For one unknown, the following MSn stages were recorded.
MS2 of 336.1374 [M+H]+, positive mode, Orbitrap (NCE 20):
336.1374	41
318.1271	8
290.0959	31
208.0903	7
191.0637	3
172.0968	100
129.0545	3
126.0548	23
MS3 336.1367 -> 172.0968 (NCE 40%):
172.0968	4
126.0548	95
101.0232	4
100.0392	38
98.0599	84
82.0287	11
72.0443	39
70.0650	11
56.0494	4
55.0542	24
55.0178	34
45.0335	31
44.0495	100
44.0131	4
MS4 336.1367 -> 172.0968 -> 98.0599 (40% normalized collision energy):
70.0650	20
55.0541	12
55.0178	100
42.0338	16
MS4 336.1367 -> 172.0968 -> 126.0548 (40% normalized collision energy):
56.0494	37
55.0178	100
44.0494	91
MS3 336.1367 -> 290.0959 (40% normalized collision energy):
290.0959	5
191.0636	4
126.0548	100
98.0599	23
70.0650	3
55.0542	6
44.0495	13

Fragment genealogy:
C16H22N3O3S+ -(C8H8N2S)-> C8H14NO3+ -(C3H6O2)-> C5H8NO+
C16H22N3O3S+ -(C8H8N2S)-> C8H14NO3+ -(C2H6O)-> C6H8NO2+
C16H22N3O3S+ -(C2H6O)-> C14H16N3O2S+
{"formula": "C16H21N3O3S", "smiles": "N(CCn1nc(-c2cccs2)cc1C)C(=O)CCC(=O)OCC"}
